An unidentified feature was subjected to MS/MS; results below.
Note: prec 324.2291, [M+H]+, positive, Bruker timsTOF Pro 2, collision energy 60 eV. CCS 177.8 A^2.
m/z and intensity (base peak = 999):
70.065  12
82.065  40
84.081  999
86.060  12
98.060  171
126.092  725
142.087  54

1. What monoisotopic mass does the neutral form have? 323.2209
2. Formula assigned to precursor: C17H30N3O3+
3. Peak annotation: 142.087 C7H12NO2+; 126.092 C7H12NO+; 98.060 C5H8NO+; 84.081 C5H10N+; 82.065 C5H8N+
4. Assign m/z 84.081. C5H10N+
5. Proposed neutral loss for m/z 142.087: C10H18N2O
6. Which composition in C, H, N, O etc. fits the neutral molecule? C17H29N3O3
7. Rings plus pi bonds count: 5
8. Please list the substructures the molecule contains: amide, lactam, alcohol, tertiary amine, pyrrolidine
9. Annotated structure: CC(=O)N(CC1CCCN1CC(O)CN1CCCC1=O)C1CC1
